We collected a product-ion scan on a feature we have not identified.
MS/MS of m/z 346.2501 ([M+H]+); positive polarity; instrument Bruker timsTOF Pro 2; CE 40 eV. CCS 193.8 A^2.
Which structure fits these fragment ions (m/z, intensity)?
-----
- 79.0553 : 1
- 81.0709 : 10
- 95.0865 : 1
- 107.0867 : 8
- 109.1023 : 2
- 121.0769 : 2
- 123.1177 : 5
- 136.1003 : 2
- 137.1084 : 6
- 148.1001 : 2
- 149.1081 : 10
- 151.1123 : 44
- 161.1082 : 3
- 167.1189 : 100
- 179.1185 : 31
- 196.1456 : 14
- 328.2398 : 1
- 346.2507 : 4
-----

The [M+H]+ assignment implies a neutral mass of 346.2501 - 1.0073 = 345.2428 Da.
How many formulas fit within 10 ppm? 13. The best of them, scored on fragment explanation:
C17H32FN3O3 +0.2 ppm, 80%
C20H31N3O2 +3.5 ppm, 100%
C13H28FN9O +7.9 ppm, 99%
Top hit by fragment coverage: C20H31N3O2 [+3.5 ppm, RDBE 7]
Annotated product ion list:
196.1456 C10H18N3O+, loss of C10H14O
179.1185 C10H15N2O+, loss of C10H17NO
167.1189 C9H15N2O+, loss of C11H17NO
151.1123 C10H15O+, loss of C10H17N3O
149.1081 C9H13N2+, loss of C11H19NO2
137.1084 C8H13N2+, loss of C12H19NO2
123.1177 C9H15+, loss of C11H17N3O2
107.0867 C8H11+, loss of C12H21N3O2
81.0709 C6H9+, loss of C14H23N3O2
Fragment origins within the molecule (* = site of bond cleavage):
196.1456 *NCC1CCOC1c1nccn1CC
179.1185 *CC1CCOC1c1nccn1CC
167.1189 *C1CCOC1c1nccn1CC
151.1123 *C(=O)C=C1CCC(C)(C)CC1
The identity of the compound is C1(c2nccn2CC)OCCC1CNC(=O)C=C1CCC(C)(C)CC1, formula C20H31N3O2.
